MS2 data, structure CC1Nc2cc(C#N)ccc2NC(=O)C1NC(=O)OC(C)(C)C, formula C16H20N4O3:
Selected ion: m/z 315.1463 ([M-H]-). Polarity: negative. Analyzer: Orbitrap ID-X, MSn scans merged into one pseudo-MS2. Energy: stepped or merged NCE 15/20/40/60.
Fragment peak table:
strong (>30%): 41.9982 [CNO-] 142.0405 [C8H4N3-] 157.0275 [C8H3N3O-] 198.0663 [C11H8N3O-] 241.0716 [C12H9N4O2-]
medium (5-30%): 81.9931 [C3NO2-] 129.0328 [C7H3N3-] 155.0483 [C9H5N3-] 156.0561 [C9H6N3-] 158.0717 [C9H8N3-] 170.0717 [C10H8N3-] 183.0430 [C10H5N3O-]
